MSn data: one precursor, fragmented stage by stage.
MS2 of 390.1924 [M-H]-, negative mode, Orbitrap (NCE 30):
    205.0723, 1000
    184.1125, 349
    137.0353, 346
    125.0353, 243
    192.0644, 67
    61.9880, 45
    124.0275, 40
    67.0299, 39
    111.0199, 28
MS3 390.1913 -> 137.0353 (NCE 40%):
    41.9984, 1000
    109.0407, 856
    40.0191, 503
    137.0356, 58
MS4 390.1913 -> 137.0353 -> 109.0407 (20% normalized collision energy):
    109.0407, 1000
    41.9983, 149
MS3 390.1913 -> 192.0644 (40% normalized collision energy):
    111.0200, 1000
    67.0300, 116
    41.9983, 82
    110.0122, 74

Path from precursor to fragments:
C22H24N5O2- -(C16H19N3)-> C6H5N2O2- -(CO)-> C5H5N2O-
C22H24N5O2- -(C14H16N)-> C8H8N4O2-
- Molecular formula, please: C22H25N5O2
- State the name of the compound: 3,12-Dihydroroquefortine
- Structure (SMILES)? C=CC(C)(C)C12CC3C(=O)NC(Cc4cnc[nH]4)C(=O)N3C1Nc1ccccc12
- Most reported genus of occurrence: Penicillium
